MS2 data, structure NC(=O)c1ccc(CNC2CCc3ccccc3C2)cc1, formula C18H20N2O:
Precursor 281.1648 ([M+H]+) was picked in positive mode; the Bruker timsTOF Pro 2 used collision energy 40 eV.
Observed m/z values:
131.0864 100.0
106.0661 76.1
91.0550 62.6
134.0609 33.4
129.0707 14.5
116.0628 14.2
115.0549 6.0
77.0389 3.0
151.0876 2.6
128.0629 2.3
CCS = 173.2
